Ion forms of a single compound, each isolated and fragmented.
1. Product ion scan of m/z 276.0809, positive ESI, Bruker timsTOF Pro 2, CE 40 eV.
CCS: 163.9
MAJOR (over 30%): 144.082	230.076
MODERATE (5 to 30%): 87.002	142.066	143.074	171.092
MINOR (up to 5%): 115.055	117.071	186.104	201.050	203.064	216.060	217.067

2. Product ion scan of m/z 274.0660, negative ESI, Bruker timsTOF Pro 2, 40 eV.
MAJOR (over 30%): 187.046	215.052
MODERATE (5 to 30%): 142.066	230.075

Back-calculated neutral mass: 275.0736 from 276.0809 as [M+H]+; 275.0733 from 274.0660 as [M-H]-.
1. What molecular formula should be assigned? C13H13N3O2S
2. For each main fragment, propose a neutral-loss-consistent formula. from the [M+H]+ precursor, 230.076 C12H12N3S+, 216.060 C11H10N3S+, 201.050 C11H9N2S+, 186.104 C11H12N3+
3. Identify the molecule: 2-{[3-(2,3-dihydro-1H-inden-5-yl)-1H-1,2,4-triazol-5-yl]sulfanyl}acetic acid
4. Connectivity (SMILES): O=C(O)CSc1nc(-c2ccc3c(c2)CCC3)n[nH]1
